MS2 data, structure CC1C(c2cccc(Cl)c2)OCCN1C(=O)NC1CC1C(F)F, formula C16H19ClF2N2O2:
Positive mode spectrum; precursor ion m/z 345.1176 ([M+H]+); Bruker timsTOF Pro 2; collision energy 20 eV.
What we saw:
ProductMz	norm. int. (%)	ion
169.0420	4	C9H10ClO+
194.0734	3	C11H13ClN+
212.0841	91	C11H15ClNO+
238.0637	18	C12H13ClNO2+
325.1118	9	C16H19ClFN2O2+
345.1181	100	C16H20ClF2N2O2+
CCS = 173.8
